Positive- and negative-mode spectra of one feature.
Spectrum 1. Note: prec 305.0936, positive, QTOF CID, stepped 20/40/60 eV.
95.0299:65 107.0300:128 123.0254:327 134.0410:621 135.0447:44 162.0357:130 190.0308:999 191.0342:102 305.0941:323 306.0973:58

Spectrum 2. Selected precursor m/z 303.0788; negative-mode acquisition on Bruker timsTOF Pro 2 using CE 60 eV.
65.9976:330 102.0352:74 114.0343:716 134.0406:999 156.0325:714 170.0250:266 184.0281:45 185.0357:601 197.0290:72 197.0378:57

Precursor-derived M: 304.0863 from 305.0936 as [M+H]+; 304.0861 from 303.0788 as [M-H]-.
Formula: C15H13FN2O4
Fragments: from the [M-H]- precursor, 185.0357 C10H5N2O2-, 170.0250 C10H4NO2-, 134.0406 C8H5FN-, 114.0343 C8H4N-, 65.9976 C3NO-
Smiles: Fc1ccccc1-c1ocnc1C(=O)N1CCC(C(=O)O)C1
